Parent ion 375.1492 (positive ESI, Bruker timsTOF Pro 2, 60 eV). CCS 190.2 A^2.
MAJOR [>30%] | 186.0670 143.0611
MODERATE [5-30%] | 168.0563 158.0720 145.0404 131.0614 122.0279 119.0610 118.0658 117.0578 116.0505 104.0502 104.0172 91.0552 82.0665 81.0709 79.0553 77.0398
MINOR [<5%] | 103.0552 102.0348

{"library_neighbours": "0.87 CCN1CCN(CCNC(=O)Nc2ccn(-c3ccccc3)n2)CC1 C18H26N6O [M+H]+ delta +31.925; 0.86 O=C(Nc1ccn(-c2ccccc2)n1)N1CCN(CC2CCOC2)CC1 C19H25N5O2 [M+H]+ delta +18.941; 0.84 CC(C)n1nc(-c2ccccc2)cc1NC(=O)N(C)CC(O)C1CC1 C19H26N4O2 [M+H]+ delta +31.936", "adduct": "[M+H]+", "candidate_formulas": "C11H28ClN6O2PS (-0.4 ppm), C18H22N4O3S (+1.8 ppm), C15H20F6N2O2 (-2.6 ppm), C16H24F5O2P (-4.0 ppm), C15H28F2O4S2 (+5.9 ppm); 103 CHNOPSFCl formulas within 10 ppm", "formula": "C18H22N4O3S", "groups": "sulfone, urea, benzene ring, pyrazole", "smiles": "O=C(Nc1ccn(-c2ccccc2)n1)N1CCC2(CCC2)S(=O)(=O)CC1"}
